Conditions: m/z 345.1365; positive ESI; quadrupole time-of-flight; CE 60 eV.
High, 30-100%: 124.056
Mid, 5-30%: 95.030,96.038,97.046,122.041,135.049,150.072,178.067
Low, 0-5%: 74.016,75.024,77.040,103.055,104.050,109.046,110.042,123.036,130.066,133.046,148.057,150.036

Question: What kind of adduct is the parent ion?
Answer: [M+H]+
Question: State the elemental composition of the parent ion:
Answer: C17H18FN4O3+
Question: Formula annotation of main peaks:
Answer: 178.067 C10H9FNO+, 150.072 C9H9FN+, 124.056 C7H7FN+, 122.041 C7H5FN+, 109.046 C7H6F+, 97.046 C6H6F+, 95.030 C6H4F+
Question: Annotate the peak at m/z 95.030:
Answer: C6H4F+
Question: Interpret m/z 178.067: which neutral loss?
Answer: C7H9N3O2
Question: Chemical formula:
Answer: C17H17FN4O3
Question: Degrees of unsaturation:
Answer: 11
Question: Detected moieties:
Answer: amide, lactam, benzene ring, aryl fluoride
Question: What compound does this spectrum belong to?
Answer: N-[(3-cyclopropyl-1,2,4-oxadiazol-5-yl)methyl]-1-(4-fluorophenyl)-5-oxopyrrolidine-3-carboxamide
Question: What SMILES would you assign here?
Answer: O=C(NCc1nc(C2CC2)no1)C1CC(=O)N(c2ccc(F)cc2)C1
